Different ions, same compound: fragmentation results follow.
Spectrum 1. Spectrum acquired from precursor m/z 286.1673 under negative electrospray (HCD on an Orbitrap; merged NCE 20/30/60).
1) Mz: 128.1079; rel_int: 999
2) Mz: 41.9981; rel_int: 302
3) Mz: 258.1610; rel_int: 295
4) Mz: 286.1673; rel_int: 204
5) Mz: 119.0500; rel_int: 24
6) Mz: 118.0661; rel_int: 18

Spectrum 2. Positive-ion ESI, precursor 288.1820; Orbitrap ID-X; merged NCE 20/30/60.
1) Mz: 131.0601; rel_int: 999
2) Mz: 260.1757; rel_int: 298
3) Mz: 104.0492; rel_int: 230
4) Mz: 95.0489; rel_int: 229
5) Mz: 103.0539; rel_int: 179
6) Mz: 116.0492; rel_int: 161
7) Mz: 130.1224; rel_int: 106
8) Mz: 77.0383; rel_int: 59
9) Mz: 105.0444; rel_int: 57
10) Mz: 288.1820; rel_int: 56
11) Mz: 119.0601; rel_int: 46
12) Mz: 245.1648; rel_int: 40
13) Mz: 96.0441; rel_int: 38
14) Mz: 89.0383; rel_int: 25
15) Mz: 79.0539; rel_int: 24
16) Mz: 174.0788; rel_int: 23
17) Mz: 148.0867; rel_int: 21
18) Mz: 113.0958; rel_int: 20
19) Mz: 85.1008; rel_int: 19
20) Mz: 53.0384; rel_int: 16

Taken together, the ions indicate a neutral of 287.1746 from 286.1673 as [M-H]-; 287.1747 from 288.1820 as [M+H]+.
Formula: C15H21N5O. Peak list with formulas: from the [M-H]- precursor, 128.1079 C7H14NO-; 41.9981 CNO-. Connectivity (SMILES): CCCC(C)CC(=O)NCc1ccc(-c2nn[nH]n2)cc1.
